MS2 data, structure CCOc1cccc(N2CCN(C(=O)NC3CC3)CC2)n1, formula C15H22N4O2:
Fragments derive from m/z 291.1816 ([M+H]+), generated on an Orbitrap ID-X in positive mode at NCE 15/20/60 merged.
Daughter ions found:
{"msms": [[44.049,53,"C2H6N+"],[94.028,74,"C5H4NO+"],[137.071,485,"C7H9N2O+"],[163.087,58,"C9H11N2O+"],[165.102,50,"C9H13N2O+"],[208.145,999,"C11H18N3O+"],[234.124,149,"C12H16N3O2+"],[291.182,83,"C15H23N4O2+"]]}
